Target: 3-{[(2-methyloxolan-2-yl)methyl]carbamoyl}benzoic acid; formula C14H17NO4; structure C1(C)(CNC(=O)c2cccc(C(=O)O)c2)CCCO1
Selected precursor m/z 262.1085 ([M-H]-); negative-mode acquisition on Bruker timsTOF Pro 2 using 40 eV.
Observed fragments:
98.026 / 9% C4H4NO2-, 102.034 / 4% C7H4N-, 120.043 / 8%, 120.048 / 12%, 174.089 / 4%, 176.070 / 5% C10H10NO2-, 218.118 / 100% C13H16NO2-
Ion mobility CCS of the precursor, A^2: 170.1
